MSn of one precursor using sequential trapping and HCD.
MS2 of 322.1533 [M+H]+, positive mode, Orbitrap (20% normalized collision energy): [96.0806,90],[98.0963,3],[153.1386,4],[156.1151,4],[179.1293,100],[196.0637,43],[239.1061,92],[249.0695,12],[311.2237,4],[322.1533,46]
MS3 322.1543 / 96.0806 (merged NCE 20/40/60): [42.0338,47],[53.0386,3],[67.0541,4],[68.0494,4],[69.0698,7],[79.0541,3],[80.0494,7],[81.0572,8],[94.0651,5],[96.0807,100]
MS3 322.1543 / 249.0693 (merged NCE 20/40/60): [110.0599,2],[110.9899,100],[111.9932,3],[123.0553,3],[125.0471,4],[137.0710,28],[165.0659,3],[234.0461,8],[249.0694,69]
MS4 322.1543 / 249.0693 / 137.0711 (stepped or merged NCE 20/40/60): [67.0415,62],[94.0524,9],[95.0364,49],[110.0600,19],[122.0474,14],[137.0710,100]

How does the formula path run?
C14H21ClN7+, minus C8H11ClN6 gives C6H10N+
Best-fit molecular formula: C14H20ClN7
Write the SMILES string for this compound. CN(c1ncc(Cl)cn1)C1CCN(Cc2ncnn2C)CC1
